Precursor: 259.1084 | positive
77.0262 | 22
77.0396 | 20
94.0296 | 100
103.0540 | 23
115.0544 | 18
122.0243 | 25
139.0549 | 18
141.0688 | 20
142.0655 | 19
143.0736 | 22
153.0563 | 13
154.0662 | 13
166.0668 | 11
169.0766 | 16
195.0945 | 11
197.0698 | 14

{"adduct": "[M+H]+", "formula": "C14H14N2O3", "smiles": "Cc1ccc(CO)cc1NC(=O)c1cc[nH]c(=O)c1", "name": "N-[5-(hydroxymethyl)-2-methylphenyl]-2-oxo-1,2-dihydropyridine-4-carboxamide", "instrument": "Bruker timsTOF Pro 2", "collision_energy": "60 eV", "ccs": "221.0"}
